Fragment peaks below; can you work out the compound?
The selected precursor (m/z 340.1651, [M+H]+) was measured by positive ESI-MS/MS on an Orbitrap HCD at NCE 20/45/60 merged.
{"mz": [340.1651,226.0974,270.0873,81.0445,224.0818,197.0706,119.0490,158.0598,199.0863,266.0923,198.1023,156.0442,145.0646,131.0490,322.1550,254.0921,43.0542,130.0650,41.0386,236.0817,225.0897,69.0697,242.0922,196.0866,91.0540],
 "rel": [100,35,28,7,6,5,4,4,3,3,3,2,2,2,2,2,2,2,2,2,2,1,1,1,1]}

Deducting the [M+H]+ adduct from the precursor gives 340.1651 - 1.0073 = 339.1578 Da.
5 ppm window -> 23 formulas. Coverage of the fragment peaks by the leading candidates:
C19H21N3O3 -1.4 ppm, 100%
C10H23FN7O3P -1.7 ppm, 86%
C11H23ClFN7O2 -2.2 ppm, 81%
The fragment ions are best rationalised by C19H21N3O3 (delta -1.4 ppm, RDBE 11).
With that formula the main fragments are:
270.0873 C14H12N3O3+, loss of C5H10
226.0974 C13H12N3O+, loss of C6H10O2
224.0818 C13H10N3O+, loss of C6H12O2
119.0490 C8H7O+, loss of C11H15N3O2
Result: 7-methyl-5-[4-(3-methylbutoxy)phenyl]pyrazolo[1,5-a]pyrimidine-2-carboxylic acid | C19H21N3O3 | Cc1cc(-c2ccc(OCCC(C)C)cc2)nc2cc(C(=O)O)nn12
